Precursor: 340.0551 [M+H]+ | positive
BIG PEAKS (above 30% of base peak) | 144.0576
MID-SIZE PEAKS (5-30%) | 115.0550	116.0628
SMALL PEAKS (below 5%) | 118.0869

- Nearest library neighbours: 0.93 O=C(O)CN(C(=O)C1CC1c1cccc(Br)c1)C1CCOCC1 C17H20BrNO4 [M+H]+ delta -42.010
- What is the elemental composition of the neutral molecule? C15H18BrNO3
- Structure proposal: COC(=O)C(C)(C)NC(=O)C1CC1c1ccc(Br)cc1
- What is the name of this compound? methyl 2-{[2-(4-bromophenyl)cyclopropyl]formamido}-2-methylpropanoate
- Which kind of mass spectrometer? Bruker timsTOF Pro 2
- Which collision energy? 40 eV
- Collision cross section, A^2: 177.0
